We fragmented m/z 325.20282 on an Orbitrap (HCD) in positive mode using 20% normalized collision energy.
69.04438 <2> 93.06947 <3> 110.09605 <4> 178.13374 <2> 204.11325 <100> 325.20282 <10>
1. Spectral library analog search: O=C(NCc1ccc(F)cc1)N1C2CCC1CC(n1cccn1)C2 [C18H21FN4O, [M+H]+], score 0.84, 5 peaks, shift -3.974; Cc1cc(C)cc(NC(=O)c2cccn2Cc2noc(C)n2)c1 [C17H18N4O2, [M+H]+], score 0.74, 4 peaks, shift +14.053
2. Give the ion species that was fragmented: [M+H]+
3. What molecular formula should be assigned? C19H24N4O
4. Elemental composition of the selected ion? C19H25N4O+
5. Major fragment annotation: 204.11325 C11H14N3O+; 110.09605 C7H12N+
6. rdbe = 10
7. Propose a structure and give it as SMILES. Cc1ccc(NC(=O)N2C3CCC2CC(n2cccn2)C3)cc1C
